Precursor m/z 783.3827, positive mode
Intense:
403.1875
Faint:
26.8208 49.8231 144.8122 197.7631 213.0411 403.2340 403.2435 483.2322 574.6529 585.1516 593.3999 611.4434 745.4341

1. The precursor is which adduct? [2M+Na]+
2. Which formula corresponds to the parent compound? C20H24N6O2
3. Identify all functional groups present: amide; aniline nitrogen; benzene ring; piperidine; pyrazole; pyrimidine
4. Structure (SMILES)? Cc1ccccc1NC1CCN(C(=O)Cn2cnc3c(cnn3C)c2=O)CC1
5. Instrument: Bruker timsTOF Pro 2
6. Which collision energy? 60 eV
7. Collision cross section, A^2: 275.9
